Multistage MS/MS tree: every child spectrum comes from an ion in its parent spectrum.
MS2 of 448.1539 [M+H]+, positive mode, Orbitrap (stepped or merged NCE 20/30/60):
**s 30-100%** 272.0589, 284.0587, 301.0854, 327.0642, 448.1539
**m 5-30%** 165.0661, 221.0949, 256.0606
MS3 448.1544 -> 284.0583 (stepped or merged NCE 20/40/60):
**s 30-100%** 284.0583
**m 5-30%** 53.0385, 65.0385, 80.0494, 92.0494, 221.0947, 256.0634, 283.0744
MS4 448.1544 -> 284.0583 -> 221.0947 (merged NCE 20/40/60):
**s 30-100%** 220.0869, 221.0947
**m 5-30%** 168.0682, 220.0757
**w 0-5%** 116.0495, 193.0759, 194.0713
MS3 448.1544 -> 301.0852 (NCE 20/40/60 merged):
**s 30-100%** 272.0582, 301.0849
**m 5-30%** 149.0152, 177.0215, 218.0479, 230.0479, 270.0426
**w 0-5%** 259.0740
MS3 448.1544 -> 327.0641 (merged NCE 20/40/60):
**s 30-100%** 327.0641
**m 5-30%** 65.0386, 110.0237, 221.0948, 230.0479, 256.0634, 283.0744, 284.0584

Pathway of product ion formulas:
C24H23ClN5O2+ -(C9H12N2O)-> C15H11ClN3O+ -(CClO)-> C14H11N3+
C24H23ClN5O2+ -(C9H9NO)-> C15H14ClN4O+
C24H23ClN5O2+ -(C8H11N)-> C16H12ClN4O2+
- Predicted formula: C24H22ClN5O2
- Enter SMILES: CCc1ccc(NC(=O)N2CCc3nc4cc(-c5ccccc5Cl)[nH]n4c(=O)c3C2)cc1
